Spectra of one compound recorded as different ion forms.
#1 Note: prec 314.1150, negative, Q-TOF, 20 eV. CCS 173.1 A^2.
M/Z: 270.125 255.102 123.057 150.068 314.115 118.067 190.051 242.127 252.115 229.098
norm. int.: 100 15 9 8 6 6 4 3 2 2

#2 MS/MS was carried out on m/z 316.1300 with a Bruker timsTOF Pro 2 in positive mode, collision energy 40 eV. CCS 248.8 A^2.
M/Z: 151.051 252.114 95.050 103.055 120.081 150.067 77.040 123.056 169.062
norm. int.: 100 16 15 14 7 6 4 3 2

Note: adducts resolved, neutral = 315.1223 from 314.1150 as [M-H]-, 315.1227 from 316.1300 as [M+H]+.
1. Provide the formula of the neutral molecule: C16H17N3O4
2. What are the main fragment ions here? from the [M+H]+ precursor, 252.114 C15H14N3O+, 151.051 C7H7N2O2+, 150.067 C7H8N3O+, 120.081 C8H10N+, 103.055 C8H7+
3. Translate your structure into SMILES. Cc1n[nH]c(=O)c(C(=O)NC(Cc2ccccc2)C(=O)O)c1C
